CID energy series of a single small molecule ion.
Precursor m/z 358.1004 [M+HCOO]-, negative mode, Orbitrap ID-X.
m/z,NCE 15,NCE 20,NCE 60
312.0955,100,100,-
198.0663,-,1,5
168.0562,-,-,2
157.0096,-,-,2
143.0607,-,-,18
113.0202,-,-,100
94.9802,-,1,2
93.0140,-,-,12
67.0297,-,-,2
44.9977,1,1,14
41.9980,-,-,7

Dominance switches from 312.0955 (C17H12F2N3O-) to 113.0202 (C6H3F2-) across the collision energy range.
- Which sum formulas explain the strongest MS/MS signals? 312.0955 C17H12F2N3O-; 143.0607 C9H7N2-; 113.0202 C6H3F2-; 93.0140 C6H2F-
- Elemental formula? C17H13F2N3O
- Give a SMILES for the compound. O=C(NCc1ccc(-n2ccnc2)cc1)c1ccc(F)c(F)c1
- What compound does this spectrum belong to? 3,4-DIFLUORO-N-{[4-(1H-IMIDAZOL-1-YL)PHENYL]METHYL}BENZAMIDE
